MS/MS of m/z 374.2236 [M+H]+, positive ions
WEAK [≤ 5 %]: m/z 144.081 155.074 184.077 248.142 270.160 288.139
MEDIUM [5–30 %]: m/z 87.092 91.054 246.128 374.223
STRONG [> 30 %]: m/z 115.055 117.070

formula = C24H27N3O
fragments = 184.077 C12H10NO+, 117.070 C9H9+, 115.055 C9H7+, 91.054 C7H7+, 87.092 C4H11N2+
groups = amide, tertiary amine, benzene ring, indole, piperazine
smiles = O=C(CCc1c[nH]c2ccccc12)N1CCN(CC=Cc2ccccc2)CC1
instrument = Bruker timsTOF Pro 2
collision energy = 20/40/60 eV combined
ccs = 192.8
